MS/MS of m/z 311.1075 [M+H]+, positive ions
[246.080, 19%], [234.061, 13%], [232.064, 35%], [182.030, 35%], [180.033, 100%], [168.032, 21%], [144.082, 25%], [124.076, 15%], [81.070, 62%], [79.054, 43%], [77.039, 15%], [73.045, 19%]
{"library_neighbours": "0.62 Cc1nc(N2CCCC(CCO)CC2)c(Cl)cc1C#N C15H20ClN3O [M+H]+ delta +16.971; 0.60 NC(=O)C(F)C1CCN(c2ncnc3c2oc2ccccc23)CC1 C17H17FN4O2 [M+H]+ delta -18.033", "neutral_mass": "310.0997", "candidate_formulas": "C14H16ClFN4O (+1.8 ppm), C7H10F4N10 (-7.7 ppm), C9H18F4N2O3S (+9.0 ppm); 54 CHNOPSFCl formulas within 10 ppm", "formula": "C14H16ClFN4O", "smiles": "Cc1nc(N2CCC(C(F)C(N)=O)CC2)c(Cl)cc1C#N", "instrument": "Bruker timsTOF Pro 2", "collision_energy": "40 eV", "ccs": "168.7"}
